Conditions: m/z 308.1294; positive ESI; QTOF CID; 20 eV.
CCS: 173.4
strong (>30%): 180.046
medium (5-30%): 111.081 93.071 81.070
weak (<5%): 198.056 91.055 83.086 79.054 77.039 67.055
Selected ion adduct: [M+H]+. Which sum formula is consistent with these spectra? C16H18FNO4. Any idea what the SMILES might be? CC(=O)Nc1cc(C(=O)OC2(C3CCOC3)CC2)ccc1F.
